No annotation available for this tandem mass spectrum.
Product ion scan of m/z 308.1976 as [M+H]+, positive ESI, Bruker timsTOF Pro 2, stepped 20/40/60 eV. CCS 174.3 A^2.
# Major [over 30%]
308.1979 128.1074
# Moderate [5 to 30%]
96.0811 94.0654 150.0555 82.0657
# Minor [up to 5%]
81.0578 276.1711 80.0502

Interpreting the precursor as [M+H]+ gives M = 308.1976 - 1.0073, i.e. 307.1903 Da.
Within 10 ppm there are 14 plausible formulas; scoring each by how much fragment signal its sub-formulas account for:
C9H25N9OS +0.2 ppm, 89%
C16H25N3O3 +2.4 ppm, 98%
C10H26N7O2P +5.7 ppm, 94%
Formula C16H25N3O3 matches the most product ion signal (+2.4 ppm, 6 rings plus double bonds).
Working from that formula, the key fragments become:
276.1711 C15H22N3O2+, loss of methanol (CH4O)
150.0555 C8H8NO2+, loss of C8H18N2O
128.1074 C7H14NO+, loss of C9H12N2O2
96.0811 C6H10N+, loss of C10H16N2O3
94.0654 C6H8N+, loss of C10H18N2O3
82.0657 C5H8N+, loss of C11H18N2O3
81.0578 C5H7N+, loss of C11H19N2O3
We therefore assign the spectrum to COC1CC(CN(C)C(=O)c2coc(CC3CC3)n2)N(C)C1, a compound of formula C16H25N3O3.
